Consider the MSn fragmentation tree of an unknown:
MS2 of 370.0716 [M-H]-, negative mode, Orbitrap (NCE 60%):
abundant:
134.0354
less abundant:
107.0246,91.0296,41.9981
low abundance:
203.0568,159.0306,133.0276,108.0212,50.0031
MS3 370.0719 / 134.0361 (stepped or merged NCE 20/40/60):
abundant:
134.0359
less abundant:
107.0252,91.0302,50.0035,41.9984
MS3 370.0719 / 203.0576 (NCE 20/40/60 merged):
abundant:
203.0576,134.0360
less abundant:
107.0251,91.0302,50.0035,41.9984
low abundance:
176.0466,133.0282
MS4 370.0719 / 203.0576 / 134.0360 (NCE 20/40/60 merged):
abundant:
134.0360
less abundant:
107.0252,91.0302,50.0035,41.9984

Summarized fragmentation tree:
C17H13ClN5O3-, minus C11H9ClN2O2 gives C6H4N3O-
C17H13ClN5O3-, minus C8H6ClNO gives C9H7N4O2-, minus C3H3NO gives C6H4N3O-
1. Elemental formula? C17H14ClN5O3
2. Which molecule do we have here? N-[1-(3-chlorophenyl)-2-oxopyrrolidin-3-yl]-2-oxo-1H,2H,3H-imidazo[4,5-b]pyridine-5-carboxamide
3. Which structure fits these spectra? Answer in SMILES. C1(NC(=O)c2ccc3[nH]c(=O)[nH]c3n2)CCN(c2cccc(Cl)c2)C1=O
